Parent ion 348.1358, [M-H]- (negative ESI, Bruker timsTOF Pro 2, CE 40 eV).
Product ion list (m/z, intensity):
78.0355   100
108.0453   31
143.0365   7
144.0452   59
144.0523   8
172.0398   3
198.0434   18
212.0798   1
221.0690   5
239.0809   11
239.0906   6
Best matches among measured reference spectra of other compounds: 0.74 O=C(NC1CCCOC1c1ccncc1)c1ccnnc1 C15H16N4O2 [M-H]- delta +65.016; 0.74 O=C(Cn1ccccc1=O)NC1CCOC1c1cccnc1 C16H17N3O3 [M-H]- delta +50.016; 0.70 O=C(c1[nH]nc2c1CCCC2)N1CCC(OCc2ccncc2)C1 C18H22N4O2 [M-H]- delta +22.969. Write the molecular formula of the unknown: C20H19N3O3. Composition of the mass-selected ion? C20H18N3O3-. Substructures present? amide, benzene ring, pyridine, pyrrolidine. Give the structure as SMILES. O=C(c1cccc2ccc(O)nc12)N1CCC(OCc2ccncc2)C1.
